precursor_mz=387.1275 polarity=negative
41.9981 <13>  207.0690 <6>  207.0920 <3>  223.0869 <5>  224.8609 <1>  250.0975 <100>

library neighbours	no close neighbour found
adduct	[M-H]-
formula	C22H17FN4O2
fragments	250.0975 C15H12N3O-, 207.0690 C9H8FN4O-, 41.9981 CNO-
diagnostic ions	41.9981 = cyanate
groups	lactam, urea, benzene ring, aryl fluoride
smiles	O=C(Nc1ccccc1F)NC1N=C(c2ccccc2)c2ccccc2NC1=O
instrument	Orbitrap ID-X
collision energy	stepped or merged NCE 15/20/60
